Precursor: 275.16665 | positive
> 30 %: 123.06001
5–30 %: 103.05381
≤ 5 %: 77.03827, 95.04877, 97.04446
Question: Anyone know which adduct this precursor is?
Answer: [M+H]+
Question: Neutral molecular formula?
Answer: C15H19FN4
Question: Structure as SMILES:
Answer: Cc1cc(F)ccc1Cn1cc(C2CCCNC2)nn1
Question: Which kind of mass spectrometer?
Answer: Orbitrap ID-X
Question: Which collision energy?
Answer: NCE 60
